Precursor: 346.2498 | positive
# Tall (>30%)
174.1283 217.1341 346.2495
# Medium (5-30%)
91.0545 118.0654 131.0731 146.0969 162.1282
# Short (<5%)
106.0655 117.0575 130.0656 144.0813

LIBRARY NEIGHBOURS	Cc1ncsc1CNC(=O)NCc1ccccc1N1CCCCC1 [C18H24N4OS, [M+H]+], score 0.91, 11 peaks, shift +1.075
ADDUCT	[M+H]+
NEUTRAL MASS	345.2416
FORMULA	C20H31N3O2
PRECURSOR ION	C20H32N3O2+
FRAGMENTS	217.1341 C13H17N2O+, 174.1283 C12H16N+, 146.0969 C10H12N+
DIAGNOSTIC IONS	91.0545 = benzyl/tropylium
NAME	3-[(3-hydroxycyclohexyl)methyl]-1-{[2-(piperidin-1-yl)phenyl]methyl}urea
SMILES	O=C(NCc1ccccc1N1CCCCC1)NCC1CCCC(O)C1
INSTRUMENT	Bruker timsTOF Pro 2
COLLISION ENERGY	stepped 20/40/60 eV
CCS	185.2
